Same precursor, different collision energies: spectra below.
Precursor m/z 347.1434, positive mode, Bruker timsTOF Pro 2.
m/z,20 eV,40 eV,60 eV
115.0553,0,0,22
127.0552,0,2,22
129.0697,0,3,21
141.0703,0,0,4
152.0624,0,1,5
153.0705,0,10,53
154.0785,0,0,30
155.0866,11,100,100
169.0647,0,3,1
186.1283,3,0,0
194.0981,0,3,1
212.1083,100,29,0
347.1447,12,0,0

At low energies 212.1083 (C14H14NO+) dominates the spectrum; 155.0866 (C12H11+) does so at high energies.
1. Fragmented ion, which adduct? [M+H]+
2. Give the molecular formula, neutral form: C18H22N2O3S
3. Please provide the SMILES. CN(CCc1cccc2ccccc12)C(=O)NC1CCS(=O)(=O)C1
